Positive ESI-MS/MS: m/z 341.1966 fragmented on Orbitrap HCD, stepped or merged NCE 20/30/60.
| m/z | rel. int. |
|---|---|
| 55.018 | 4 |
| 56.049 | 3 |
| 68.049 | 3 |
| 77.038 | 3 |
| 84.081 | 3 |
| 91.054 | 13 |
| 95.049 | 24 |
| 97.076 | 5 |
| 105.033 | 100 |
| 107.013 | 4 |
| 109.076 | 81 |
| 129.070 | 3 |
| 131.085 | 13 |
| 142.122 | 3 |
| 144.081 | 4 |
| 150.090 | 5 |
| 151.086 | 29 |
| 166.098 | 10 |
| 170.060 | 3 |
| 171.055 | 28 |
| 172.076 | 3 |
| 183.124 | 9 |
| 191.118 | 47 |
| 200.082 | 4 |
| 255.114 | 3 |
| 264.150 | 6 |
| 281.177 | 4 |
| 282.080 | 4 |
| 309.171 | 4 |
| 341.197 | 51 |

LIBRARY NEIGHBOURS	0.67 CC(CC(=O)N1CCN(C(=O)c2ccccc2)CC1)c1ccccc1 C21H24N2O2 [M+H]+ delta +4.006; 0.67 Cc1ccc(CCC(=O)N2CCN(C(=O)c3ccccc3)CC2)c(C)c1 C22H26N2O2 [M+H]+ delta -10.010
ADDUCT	[M+H]+
CANDIDATE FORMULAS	C11H28N6O4S (+0.1 ppm), C19H32OS2 (-0.4 ppm), C19H24N4O2 (-1.8 ppm), C13H29ClN4O4 (+4.7 ppm); 19 CHNOPSFCl formulas within 5 ppm
FORMULA	C19H24N4O2
FRAGMENTS	191.118 C11H15N2O+, 171.055 C10H7N2O+, 166.098 C8H12N3O+, 151.086 C8H11N2O+, 109.076 C6H9N2+, 105.033 C7H5O+, 97.076 C5H9N2+, 95.049 C6H7O+
DIAGNOSTIC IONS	105.033 = benzoyl
SMILES	C1CN(C(=O)c2ccccc2)CCN1C(=O)CCc1cnn(C)c1C
